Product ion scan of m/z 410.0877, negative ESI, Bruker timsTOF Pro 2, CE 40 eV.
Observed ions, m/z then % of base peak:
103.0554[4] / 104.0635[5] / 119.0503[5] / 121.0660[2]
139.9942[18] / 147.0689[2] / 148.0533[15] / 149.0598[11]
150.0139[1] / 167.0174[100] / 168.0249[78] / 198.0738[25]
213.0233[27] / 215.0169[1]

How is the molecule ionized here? [M-H]-
neutral_monoisotopic_mass: 411.0952
Formula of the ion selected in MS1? C19H18F2NO5S-
Which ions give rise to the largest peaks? 198.0738 C10H10F2NO-, 167.0174 C8H7O2S-, 149.0598 C9H9O2-, 148.0533 C9H8O2-, 139.9942 C6H4O2S-
Annotate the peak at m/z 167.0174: C8H7O2S-
Which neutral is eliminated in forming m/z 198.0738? C9H8O4S
What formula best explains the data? C19H19F2NO5S
double_bond_equivalents: 10
Present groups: carboxylic acid, aniline nitrogen, sulfonamide, benzene ring
Predicted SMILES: O=C(O)CCc1ccc(S(=O)(=O)N2CCCc3cc(OC(F)F)ccc32)cc1
